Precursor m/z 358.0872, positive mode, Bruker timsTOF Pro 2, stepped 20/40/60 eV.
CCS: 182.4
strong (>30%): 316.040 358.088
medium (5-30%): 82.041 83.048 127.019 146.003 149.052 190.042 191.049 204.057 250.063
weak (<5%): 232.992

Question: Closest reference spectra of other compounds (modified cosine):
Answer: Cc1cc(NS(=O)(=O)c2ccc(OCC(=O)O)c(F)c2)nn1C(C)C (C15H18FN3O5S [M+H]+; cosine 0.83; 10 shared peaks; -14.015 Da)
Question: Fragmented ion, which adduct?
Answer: [M+H]+
Question: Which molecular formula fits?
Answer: C14H16FN3O5S
Question: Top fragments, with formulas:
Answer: 316.040 C11H11FN3O5S+, 232.992 C8H6FO5S+
Question: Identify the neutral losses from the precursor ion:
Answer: C3H6 (propene) to 316.040
Question: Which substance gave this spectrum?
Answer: 2-(2-fluoro-4-{[1-(propan-2-yl)-1H-pyrazol-3-yl]sulfamoyl}phenoxy)acetic acid
Question: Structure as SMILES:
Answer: CC(C)n1ccc(NS(=O)(=O)c2ccc(OCC(=O)O)c(F)c2)n1
